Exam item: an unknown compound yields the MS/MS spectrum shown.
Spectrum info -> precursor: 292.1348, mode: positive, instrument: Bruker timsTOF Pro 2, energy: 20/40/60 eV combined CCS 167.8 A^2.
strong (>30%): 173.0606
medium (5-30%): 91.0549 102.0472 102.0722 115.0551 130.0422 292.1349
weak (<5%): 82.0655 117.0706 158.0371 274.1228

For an [M+H]+ ion, the uncharged species has mass 292.1348 - 1.0073 = 291.1275 Da.
Mass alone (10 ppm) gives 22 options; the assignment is C16H18FNO3, error +1.6 ppm, RDBE 8.
Fragment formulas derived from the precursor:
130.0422 C6H7FO2+, loss of C10H12NO
115.0551 C6H8FO+, loss of C10H11NO2
102.0722 C5H9FN+, loss of C11H10O3
102.0472 C5H7FO+, loss of C11H12NO2
91.0549 C4H8FO+, loss of C12H11NO2
We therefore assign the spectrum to C1(CO)CC(F)CN1C(=O)c1coc2ccc(CC)cc12, a compound of formula C16H18FNO3.
